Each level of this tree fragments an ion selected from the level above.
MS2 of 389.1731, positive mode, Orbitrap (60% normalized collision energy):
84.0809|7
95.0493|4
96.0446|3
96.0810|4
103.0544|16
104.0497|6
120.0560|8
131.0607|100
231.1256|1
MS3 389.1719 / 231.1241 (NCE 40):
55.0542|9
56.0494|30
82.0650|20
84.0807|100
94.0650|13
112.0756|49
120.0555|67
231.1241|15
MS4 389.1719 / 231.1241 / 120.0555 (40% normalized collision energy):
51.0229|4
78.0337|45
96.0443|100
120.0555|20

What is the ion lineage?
C21H21N6O2+, minus C9H6N2O gives C12H15N4O+, minus C6H9NO gives C6H6N3+
1. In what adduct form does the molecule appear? [M+H]+
2. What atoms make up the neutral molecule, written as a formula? C21H20N6O2
3. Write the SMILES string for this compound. c1ccc2c(c1)cnn2CC(=O)N1CCC(c2nc(-c3ccccn3)no2)CC1
